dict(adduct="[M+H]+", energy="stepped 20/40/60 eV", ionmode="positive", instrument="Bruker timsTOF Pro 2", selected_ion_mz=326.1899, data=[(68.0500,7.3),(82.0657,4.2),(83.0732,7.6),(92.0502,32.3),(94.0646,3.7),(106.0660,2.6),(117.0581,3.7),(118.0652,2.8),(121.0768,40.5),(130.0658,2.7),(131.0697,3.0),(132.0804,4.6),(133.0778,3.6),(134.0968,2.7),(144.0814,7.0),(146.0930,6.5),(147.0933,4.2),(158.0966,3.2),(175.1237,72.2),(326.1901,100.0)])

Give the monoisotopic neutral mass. 325.1824
Molecular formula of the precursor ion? C16H28N3O2S+
Give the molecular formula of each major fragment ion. 175.1237 C11H15N2+; 121.0768 C7H9N2+; 92.0502 C6H6N+
Formula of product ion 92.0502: C6H6N+
Product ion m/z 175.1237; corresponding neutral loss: C5H13NO2S
Formula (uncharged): C16H27N3O2S
DBE: 5
List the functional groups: secondary amine; tertiary amine; pyridine; piperidine
Putative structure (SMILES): CC(C)(CNC1CCN(Cc2ccccn2)CC1)S(C)(=O)=O
